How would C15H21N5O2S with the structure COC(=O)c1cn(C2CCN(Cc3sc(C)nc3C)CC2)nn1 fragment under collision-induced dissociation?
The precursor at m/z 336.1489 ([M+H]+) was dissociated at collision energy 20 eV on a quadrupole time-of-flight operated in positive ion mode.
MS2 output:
Weak at m/z 336.148.
Medium at m/z 84.081, 128.033, 211.119.
Strong at m/z 126.038.
